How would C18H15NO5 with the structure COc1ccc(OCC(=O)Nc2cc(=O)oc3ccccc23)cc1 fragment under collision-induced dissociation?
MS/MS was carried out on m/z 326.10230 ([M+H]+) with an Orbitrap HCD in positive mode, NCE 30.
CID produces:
x: [109.06465, 123.04396, 124.05172, 125.05975, 137.05958, 146.05991, 162.05485, 163.03886, 165.05461, 174.05499, 175.06270, 202.04976, 203.05749, 298.10815, 326.10210]
ab: [15, 5, 47, 2, 75, 2, 75, 16, 4, 62, 5, 100, 6, 2, 18]
annotation: ["C7H9O+", "C7H7O2+", "C7H8O2+", "C7H9O2+", "C8H9O2+", "C9H8NO+", "C9H8NO2+", "C9H7O3+", "C9H9O3+", "C10H8NO2+", "C10H9NO2+", "C11H8NO3+", "C11H9NO3+", "C17H16NO4+", "C18H16NO5+"]
